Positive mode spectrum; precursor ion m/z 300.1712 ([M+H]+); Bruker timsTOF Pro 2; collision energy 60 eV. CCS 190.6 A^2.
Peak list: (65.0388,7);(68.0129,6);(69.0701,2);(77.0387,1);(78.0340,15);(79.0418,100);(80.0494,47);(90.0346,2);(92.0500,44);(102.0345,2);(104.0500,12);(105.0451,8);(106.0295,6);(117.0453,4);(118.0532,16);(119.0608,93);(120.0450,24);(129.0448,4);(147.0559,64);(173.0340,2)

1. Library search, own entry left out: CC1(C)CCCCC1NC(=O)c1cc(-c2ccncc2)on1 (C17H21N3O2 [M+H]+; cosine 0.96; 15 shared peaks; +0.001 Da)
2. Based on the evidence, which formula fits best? C17H21N3O2
3. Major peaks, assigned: 147.0559 C8H7N2O+, 119.0608 C7H7N2+, 92.0500 C6H6N+, 80.0494 C5H6N+, 79.0418 C5H5N+
4. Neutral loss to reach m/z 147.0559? C9H15NO
5. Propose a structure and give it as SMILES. CC1(C)CCC(NC(=O)c2cc(-c3ccncc3)on2)CC1
